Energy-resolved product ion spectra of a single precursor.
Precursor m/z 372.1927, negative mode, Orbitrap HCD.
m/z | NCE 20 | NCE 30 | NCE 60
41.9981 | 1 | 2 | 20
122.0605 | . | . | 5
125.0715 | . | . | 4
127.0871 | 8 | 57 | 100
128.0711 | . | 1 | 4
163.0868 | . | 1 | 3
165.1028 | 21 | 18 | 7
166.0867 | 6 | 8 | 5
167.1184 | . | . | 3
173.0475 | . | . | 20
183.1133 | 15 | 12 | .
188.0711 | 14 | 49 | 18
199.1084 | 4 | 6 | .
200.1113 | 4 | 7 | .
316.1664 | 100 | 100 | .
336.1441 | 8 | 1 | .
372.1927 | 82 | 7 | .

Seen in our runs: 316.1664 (C17H22N3O3-) tops the low-energy scan, 127.0871 (C6H11N2O-) tops the high-energy scan.
adduct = [M-H]-
formula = C20H27N3O4
smiles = CCC(=O)N1CCCCC1C(=O)NC1CC(=O)N(c2cccc(OC)c2)C1
